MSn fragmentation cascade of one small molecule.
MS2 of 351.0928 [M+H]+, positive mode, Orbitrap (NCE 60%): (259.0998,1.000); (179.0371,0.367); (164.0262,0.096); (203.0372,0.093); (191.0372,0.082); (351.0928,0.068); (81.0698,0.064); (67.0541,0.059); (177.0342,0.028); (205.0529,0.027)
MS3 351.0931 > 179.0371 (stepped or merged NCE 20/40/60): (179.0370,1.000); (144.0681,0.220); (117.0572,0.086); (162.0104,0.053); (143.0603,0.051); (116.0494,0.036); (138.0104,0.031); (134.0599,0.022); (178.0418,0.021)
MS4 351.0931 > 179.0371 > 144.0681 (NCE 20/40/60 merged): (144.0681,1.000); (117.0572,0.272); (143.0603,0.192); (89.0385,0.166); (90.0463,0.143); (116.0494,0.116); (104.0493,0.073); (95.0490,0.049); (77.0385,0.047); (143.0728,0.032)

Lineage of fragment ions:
C17H20ClN2O2S+ -(C8H12O2S)-> C9H8ClN2+ -(Cl)-> C9H8N2+
{"formula": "C17H19ClN2O2S", "smiles": "O=S1(=O)CCC2(CCCN(c3ccnc4cc(Cl)ccc34)C2)C1"}
